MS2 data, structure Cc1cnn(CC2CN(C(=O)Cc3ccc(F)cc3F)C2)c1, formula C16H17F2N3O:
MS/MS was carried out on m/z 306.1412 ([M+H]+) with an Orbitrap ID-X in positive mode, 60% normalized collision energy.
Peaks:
41.038 3 C3H5+
65.038 2
68.049 4 C4H6N+
70.065 27 C4H8N+
71.049 3
83.060 10 C4H7N2+
94.065 4 C6H8N+
95.060 49 C5H7N2+
108.080 3 C7H10N+
121.076 7 C7H9N2+
123.091 9 C7H11N2+
127.035 100 C7H5F2+
135.091 29 C8H11N2+
153.102 24
224.089 8 C12H12F2NO+
